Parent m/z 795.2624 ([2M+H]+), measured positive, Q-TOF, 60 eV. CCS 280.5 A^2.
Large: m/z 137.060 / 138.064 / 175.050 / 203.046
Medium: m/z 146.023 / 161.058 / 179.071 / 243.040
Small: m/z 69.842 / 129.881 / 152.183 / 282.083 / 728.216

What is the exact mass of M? 397.1274. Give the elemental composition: C20H19N3O6. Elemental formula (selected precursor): C40H39N6O12+. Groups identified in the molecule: carboxylic acid; amide; methoxy; benzene ring; pyrimidine. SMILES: COc1cccc(C(CC(=O)O)NC(=O)Cn2c(=O)[nH]c3ccccc3c2=O)c1.
